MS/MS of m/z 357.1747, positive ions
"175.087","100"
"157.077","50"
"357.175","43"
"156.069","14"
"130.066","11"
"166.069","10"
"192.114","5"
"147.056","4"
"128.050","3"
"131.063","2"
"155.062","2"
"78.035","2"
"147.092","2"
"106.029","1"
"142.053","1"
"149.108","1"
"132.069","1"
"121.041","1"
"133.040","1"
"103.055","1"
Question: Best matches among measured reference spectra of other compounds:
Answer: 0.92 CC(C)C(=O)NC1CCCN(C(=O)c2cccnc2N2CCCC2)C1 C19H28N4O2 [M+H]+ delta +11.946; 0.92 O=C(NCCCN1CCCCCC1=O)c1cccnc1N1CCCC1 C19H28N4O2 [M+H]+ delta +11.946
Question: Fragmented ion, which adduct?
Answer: [M+H]+
Question: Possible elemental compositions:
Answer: C11H26ClFN8S (+0.2 ppm), C19H24N4OS (+1.0 ppm), C16H20N8O2 (-9.8 ppm); 60 CHNOPSFCl formulas within 10 ppm
Question: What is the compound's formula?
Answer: C19H24N4OS
Question: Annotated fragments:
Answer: 192.114 C10H14N3O+; 175.087 C10H11N2O+; 166.069 C9H12NS+; 157.077 C10H9N2+; 156.069 C10H8N2+; 147.056 C8H7N2O+; 130.066 C9H8N+
Question: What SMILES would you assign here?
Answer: O=C(NCCc1nc2c(s1)CCCC2)c1cccnc1N1CCCC1
Question: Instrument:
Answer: Bruker timsTOF Pro 2
Question: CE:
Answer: 20/40/60 eV combined
Question: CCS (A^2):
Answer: 189.4
